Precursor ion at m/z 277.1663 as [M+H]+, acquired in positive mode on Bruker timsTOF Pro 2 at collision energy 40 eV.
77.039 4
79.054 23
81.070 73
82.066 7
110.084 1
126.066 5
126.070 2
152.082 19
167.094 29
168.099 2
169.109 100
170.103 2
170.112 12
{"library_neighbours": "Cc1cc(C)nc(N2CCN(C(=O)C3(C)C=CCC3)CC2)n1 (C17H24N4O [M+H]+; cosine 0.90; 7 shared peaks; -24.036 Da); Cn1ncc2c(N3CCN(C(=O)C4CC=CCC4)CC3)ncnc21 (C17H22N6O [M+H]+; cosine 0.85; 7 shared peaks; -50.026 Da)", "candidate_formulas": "C14H20N4O2 (+1.4 ppm), C11H21FN4O3 (-2.7 ppm), C13H25ClN2O2 (-5.2 ppm); 8 CHNOPSFCl formulas within 10 ppm", "formula": "C14H20N4O2", "fragments": "169.109 C7H13N4O+; 167.094 C7H11N4O+; 81.070 C6H9+", "groups": "amide; piperidine", "smiles": "O=C(C1CC2CC2C1)N1CCC(c2nc(=O)[nH][nH]2)CC1"}
